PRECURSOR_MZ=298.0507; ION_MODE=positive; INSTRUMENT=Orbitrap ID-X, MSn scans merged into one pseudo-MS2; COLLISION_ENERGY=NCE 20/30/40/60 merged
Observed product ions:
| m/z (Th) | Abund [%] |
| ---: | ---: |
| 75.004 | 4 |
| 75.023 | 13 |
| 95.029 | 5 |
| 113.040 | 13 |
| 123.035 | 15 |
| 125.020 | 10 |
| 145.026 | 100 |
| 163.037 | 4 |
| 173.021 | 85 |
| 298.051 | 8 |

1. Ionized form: [M+H-H2O]+
2. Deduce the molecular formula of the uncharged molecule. C14H12F3NO2S
3. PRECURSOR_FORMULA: C14H11F3NOS+
4. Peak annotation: 173.021 C8H4F3O+; 145.026 C7H4F3+; 125.020 C7H3F2+; 75.023 C6H3+
5. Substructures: amide; alcohol; benzene ring; thiophene; trifluoromethyl
6. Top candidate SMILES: O=C(NCC(O)c1cccs1)c1cccc(C(F)(F)F)c1
